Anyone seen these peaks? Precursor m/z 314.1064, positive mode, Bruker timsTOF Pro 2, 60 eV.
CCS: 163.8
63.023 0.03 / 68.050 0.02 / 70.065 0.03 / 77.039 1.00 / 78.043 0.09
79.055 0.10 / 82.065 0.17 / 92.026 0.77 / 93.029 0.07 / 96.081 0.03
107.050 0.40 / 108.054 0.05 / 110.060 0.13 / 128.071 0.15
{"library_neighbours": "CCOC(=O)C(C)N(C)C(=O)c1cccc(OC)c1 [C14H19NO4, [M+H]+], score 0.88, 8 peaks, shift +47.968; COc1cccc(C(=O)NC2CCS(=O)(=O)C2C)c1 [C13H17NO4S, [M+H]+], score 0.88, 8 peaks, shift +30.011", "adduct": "[M+H]+", "neutral_mass": "313.0984", "candidate_formulas": "C15H21ClNO2P (-2.3 ppm), C14H19NO5S (+2.3 ppm), C11H15N5O6 (-9.9 ppm); 44 CHNOPSFCl formulas within 10 ppm", "formula": "C14H19NO5S", "fragments": "128.071 C6H10NO2+; 107.050 C7H7O+; 92.026 C6H4O+; 82.065 C5H8N+; 77.039 C6H5+", "smiles": "COc1cccc(S(=O)(=O)N2CC(C(=O)O)CCC2C)c1"}
